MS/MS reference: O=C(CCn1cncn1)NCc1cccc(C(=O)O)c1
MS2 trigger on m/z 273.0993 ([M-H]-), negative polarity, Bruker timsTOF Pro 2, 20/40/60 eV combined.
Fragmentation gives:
68.025 | 0.240
160.076 | 0.497
191.016 | 0.103
204.068 | 1.000
CCS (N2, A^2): 181.1
